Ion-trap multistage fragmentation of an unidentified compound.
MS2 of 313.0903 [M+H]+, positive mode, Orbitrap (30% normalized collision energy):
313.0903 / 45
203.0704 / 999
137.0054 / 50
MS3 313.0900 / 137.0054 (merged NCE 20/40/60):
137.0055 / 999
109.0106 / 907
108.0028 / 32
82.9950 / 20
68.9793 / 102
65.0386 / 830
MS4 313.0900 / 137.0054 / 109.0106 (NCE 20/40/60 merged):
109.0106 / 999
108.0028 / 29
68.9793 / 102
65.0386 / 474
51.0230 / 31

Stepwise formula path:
C18H17O3S+, minus C11H12O2 gives C7H5OS+, minus CO gives C6H5S+
1. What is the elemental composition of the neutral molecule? C18H16O3S
2. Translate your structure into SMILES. CC1(C)C=Cc2c(ccc(C(=O)C=Cc3cccs3)c2O)O1
3. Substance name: SYP-5
